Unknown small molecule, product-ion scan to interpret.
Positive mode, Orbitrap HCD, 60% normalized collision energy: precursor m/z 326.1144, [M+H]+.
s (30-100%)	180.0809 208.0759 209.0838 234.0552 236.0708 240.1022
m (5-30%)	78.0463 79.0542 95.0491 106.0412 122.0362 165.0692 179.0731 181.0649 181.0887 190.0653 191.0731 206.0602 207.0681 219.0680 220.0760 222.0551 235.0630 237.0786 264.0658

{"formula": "C17H15N3O4", "smiles": "c1ccccc1-c1c(C(=O)O)nnn1-c1ccc(OC)c(OC)c1"}
